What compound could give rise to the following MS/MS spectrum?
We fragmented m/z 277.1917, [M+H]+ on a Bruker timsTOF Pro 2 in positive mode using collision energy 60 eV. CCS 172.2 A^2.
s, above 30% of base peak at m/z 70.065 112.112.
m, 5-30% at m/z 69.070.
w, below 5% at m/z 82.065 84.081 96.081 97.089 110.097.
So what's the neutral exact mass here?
276.1838
Calculated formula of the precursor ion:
C16H25N2O2+
Peak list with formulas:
112.112 C7H14N+, 70.065 C4H8N+, 69.070 C5H9+
Give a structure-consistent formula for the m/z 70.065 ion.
C4H8N+
Which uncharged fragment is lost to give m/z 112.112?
C9H11NO2
Write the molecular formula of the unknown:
C16H24N2O2
What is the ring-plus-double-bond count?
6
Substructure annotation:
amide, methoxy, tertiary amine, benzene ring, piperidine
Identify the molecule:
N-(2-methoxyphenyl)-3-(4-methylpiperidin-1-yl)propanamide
Inferred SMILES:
COc1ccccc1NC(=O)CCN1CCC(C)CC1
